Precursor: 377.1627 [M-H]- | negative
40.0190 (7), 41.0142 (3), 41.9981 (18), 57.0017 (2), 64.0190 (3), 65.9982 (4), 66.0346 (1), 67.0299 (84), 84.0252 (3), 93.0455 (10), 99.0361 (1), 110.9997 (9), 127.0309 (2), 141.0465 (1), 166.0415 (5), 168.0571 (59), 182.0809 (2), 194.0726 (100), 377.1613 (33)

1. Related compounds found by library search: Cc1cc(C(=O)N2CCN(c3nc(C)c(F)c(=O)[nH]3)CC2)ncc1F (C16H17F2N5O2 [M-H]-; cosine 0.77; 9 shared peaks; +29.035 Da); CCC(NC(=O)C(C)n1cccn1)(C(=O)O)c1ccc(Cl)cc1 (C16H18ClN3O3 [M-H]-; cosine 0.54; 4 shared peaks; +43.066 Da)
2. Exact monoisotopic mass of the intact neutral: 378.1703
3. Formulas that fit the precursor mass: C18H23FN4O4 (-0.9 ppm), C18H26ClF3N2O (+3.7 ppm), C9H22F4N10S (+3.7 ppm), C12H28ClFN4O6 (+4.9 ppm); 45 CHNOPSFCl formulas within 5 ppm
4. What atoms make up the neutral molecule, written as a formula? C18H23FN4O4
5. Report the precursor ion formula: C18H22FN4O4-
6. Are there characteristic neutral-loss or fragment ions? 41.9981 = cyanate
7. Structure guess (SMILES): n1c(N2CCN(C(=O)c3ccc(COC(C)C)o3)CC2)[nH]c(=O)c(F)c1C
8. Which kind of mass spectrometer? Orbitrap ID-X, MSn scans merged into one pseudo-MS2
9. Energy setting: stepped or merged NCE 20/40/45/60
